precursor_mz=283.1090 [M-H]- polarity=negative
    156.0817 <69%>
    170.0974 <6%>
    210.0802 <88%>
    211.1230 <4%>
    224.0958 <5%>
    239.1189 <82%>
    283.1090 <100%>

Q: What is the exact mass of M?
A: 284.1161
Q: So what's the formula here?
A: C16H16N2O3
Q: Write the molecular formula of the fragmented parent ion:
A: C16H15N2O3-
Q: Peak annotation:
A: 239.1189 C15H15N2O-; 210.0802 C13H10N2O-; 156.0817 C11H10N-
Q: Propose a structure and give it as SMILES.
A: Cc1ccc2nc(C)c(C(=O)NC3(C(=O)O)CC3)cc2c1
Q: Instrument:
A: Bruker timsTOF Pro 2
Q: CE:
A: 20 eV
Q: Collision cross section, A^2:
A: 176.2
